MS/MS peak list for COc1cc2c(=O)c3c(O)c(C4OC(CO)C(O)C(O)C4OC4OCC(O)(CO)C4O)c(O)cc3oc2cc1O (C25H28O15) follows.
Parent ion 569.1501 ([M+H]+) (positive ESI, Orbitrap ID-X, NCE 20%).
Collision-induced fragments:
#mass/charge	Height	label
317.0655	1000	C16H13O7+
419.0970	993	C20H19O10+
437.1076	599	C20H21O11+
341.0653	520	C18H13O7+
371.0758	462	C19H15O8+
401.0865	379	C20H17O9+
383.0759	248	C20H15O8+
287.0551	195	C15H11O6+
